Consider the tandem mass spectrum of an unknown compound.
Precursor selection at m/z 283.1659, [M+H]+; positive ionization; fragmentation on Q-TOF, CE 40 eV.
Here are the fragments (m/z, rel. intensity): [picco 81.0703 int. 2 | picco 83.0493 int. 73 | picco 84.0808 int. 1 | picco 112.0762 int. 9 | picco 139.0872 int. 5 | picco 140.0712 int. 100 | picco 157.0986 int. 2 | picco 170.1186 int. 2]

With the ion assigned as [M+H]+, the free molecule has mass 283.1659 - 1.0073 = 282.1586.
18 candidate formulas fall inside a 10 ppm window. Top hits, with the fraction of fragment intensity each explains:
C14H22N2O4 +2.4 ppm, 100%
C15H18N6 -2.4 ppm, 46%
C12H19FN6O -6.4 ppm, 99%
Fragment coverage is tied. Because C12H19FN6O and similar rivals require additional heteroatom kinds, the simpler C14H22N2O4 is chosen (+2.4 ppm; RDBE 5).
The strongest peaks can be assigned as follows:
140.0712 C7H10NO2+, loss of C7H13NO2
139.0872 C7H11N2O+, loss of C7H12O3
112.0762 C6H10NO+, loss of C8H13NO3
83.0493 C5H7O+, loss of C9H16N2O3
Match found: C14H22N2O4 / C(C(=O)NCCN1C(=O)CCCC1=O)C1CCOCC1
